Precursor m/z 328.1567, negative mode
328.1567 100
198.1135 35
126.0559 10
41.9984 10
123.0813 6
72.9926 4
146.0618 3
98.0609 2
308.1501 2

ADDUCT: [M-H]-
CANDIDATE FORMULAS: C20H19N5 (-0.2 ppm), C16H24FNO5 (+0.4 ppm), C14H26F3NO2S (+1.0 ppm), C11H25ClFN5O3 (+3.0 ppm), C13H25F2NO6 (-3.1 ppm); 18 CHNOPSFCl formulas within 5 ppm
FORMULA: C16H24FNO5
SMILES: O=C(N1CCC(C2CCC(C(=O)O)O2)CC1)C1(F)CCOCC1
INSTRUMENT: Orbitrap ID-X, MSn scans merged into one pseudo-MS2
COLLISION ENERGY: merged NCE 20/40/45/60
